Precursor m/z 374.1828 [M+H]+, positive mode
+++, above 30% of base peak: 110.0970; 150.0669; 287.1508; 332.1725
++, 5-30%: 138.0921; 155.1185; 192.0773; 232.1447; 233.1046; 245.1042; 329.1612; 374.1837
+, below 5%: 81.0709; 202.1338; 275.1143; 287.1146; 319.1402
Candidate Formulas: C10H25ClFN9O3 (+0.6 ppm), C18H23N5O4 (+1.4 ppm), C16H31ClF2NO2P (+1.7 ppm), C15H29F2NO5S (+5.6 ppm); 65 CHNOPSFCl formulas within 10 ppm
Formula: C18H23N5O4
Fragments: 332.1725 C16H22N5O3+, 287.1508 C15H19N4O2+, 150.0669 C7H8N3O+
Neutral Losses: C2H2O (ketene) to 332.1725
Groups: amide; imide; urea; pyridine; piperazine
Smiles: CC(=O)N(C)c1ccc(NC(=O)N2CC(=O)NC(=O)C23CCCCC3)cn1
Name: N-[6-(N-methylacetamido)pyridin-3-yl]-3,5-dioxo-1,4-diazaspiro[5.5]undecane-1-carboxamide
Instrument: Bruker timsTOF Pro 2
Collision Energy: 40 eV
Ccs: 192.8
